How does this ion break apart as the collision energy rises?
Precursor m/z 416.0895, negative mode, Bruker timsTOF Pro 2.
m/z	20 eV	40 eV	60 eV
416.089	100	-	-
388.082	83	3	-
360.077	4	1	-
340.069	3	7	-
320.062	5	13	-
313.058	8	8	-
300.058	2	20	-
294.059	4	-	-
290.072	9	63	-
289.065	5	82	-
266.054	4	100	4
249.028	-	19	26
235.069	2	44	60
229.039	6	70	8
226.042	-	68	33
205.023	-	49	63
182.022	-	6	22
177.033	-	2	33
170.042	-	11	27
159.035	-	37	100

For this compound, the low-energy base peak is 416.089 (C18H10F4N7O-) and the high-energy base peak is 159.035 (C9H4FN2-).
What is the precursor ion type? [M-H]-. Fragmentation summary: 289.065 C12H7F2N6O-; 229.039 C10H5F4N2-; 159.035 C9H4FN2-. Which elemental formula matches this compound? C18H11F4N7O. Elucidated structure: O=C(Nc1cccc(-c2nnn[nH]2)c1)c1cnn(-c2ccc(F)cc2)c1C(F)(F)F.
